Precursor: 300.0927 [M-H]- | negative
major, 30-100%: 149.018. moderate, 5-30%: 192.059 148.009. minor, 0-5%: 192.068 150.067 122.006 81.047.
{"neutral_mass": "301.0997", "formula": "C14H15N5OS", "precursor_ion": "C14H14N5OS-", "smiles": "N(CCNc1nc2ccccc2s1)C(=O)c1cc(C)n[nH]1", "instrument": "Bruker timsTOF Pro 2", "collision_energy": "40 eV", "ccs": "168.4"}
